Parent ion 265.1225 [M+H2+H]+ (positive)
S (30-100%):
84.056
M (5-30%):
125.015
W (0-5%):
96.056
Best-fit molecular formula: C13H15ClN4. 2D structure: Cn1nncc1CNC1CC1c1ccc(Cl)cc1. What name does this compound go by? rac-(1R,2S)-2-(4-chlorophenyl)-N-[(1-methyl-1H-1,2,3-triazol-5-yl)methyl]cyclopropan-1-amine. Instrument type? Bruker timsTOF Pro 2. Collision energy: 40 eV. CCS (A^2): 156.1.
